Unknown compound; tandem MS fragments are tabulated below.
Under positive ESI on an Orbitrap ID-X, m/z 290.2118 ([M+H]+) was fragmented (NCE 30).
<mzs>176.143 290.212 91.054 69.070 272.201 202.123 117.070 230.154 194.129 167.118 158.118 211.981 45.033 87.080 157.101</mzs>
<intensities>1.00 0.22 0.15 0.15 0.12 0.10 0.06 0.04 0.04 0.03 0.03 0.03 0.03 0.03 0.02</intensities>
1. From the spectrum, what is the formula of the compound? C18H27NO2
2. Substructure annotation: amide; alcohol; benzene ring; piperidine
3. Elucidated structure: CC(C)C(O)CC(=O)N1CCC(Cc2ccccc2)CC1
